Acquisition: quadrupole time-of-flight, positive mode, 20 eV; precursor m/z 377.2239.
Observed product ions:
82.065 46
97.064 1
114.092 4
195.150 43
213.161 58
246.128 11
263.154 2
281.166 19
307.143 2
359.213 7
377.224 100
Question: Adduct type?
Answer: [M+H]+
Question: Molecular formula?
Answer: C21H29FN2O3
Question: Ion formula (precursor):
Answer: C21H30FN2O3+
Question: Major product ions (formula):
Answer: 281.166 C15H22FN2O2+, 213.161 C11H21N2O2+, 82.065 C5H8N+
Question: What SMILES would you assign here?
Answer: CC(CC(=O)N1CCC(O)(CNC(=O)CC2(C)CC2)C1)c1cccc(F)c1
